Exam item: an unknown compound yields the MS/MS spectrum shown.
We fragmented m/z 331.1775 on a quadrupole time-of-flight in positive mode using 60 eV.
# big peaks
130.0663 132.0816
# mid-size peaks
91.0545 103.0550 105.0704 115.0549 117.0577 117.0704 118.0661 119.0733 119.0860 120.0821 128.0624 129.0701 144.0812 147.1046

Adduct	[M+H]+
Neutral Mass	330.1692
Precursor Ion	C17H23N4O3+
Fragments	132.0816 C9H10N+; 130.0663 C9H8N+; 91.0545 C7H7+
Diagnostic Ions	91.0545 = benzyl/tropylium
Formula	C17H22N4O3
Rdbe	9
Groups	urea; benzene ring; morpholine
Smiles	CCc1ccc(C2CN(C(=O)NCc3nonc3C)CCO2)cc1
